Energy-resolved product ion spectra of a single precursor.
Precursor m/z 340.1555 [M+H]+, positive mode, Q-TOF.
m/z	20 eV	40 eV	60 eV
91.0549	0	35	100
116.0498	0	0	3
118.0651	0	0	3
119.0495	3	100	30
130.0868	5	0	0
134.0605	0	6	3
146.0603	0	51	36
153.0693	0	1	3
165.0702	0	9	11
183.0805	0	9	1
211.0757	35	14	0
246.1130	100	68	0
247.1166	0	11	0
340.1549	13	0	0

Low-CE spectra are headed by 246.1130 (C14H16NO3+); high-CE spectra are headed by 91.0549 (C7H7+).
{"formula": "C20H21NO4", "smiles": "O=C(O)C1CCN(C(=O)c2ccccc2COc2ccccc2)CC1", "name": "1-[2-(phenoxymethyl)benzoyl]piperidine-4-carboxylic acid"}
